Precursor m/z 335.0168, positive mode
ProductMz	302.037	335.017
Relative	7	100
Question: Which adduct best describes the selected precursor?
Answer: [M+H]+
Question: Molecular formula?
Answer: C16H12Cl2N2S
Question: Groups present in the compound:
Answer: aniline nitrogen; benzene ring; aryl chloride
Question: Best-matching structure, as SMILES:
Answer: CN1C(=S)CN=C(c2ccccc2Cl)c2cc(Cl)ccc21
Question: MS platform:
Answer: Orbitrap ID-X
Question: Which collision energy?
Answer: 20% (normalized)
